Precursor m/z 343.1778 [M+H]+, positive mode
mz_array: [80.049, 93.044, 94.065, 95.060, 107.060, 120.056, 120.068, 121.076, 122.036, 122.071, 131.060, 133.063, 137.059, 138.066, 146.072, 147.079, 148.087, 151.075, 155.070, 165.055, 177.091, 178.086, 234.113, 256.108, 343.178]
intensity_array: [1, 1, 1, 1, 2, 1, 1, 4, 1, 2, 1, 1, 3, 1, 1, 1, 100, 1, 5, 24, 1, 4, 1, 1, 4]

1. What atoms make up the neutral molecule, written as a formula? C18H22N4O3
2. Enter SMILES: COc1cc(OC)cc(C(=O)N(C)C2CN(c3ccc(C)nn3)C2)c1
3. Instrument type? Orbitrap ID-X
4. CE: NCE 45
